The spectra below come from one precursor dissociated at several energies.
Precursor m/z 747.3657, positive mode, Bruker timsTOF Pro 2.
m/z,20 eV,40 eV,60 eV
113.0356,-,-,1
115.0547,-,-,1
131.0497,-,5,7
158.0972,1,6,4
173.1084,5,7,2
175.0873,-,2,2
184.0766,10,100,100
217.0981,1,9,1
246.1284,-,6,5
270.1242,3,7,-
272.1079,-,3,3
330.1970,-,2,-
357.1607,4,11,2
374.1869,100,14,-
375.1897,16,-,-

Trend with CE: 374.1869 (C23H24N3O2+) dominant early, 184.0766 (C12H10NO+) dominant late.
- Adduct: [2M+H]+
- Key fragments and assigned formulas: 374.1869 C23H24N3O2+, 357.1607 C23H21N2O2+, 184.0766 C12H10NO+
- Anyone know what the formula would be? C23H23N3O2
- Structure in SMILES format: Cn1c(C(=O)N2CCNC(=O)CC2c2ccccc2)ccc1-c1ccccc1
